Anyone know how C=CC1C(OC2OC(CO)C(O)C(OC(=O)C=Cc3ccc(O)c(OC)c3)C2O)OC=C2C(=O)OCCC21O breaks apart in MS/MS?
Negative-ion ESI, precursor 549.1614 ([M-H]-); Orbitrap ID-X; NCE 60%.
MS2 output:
160.0162 <100>  175.0395 <54>  134.0370 <42>  141.0190 <34>  132.0213 <15>  68.9978 <9>  97.0291 <5>  69.0342 <5>
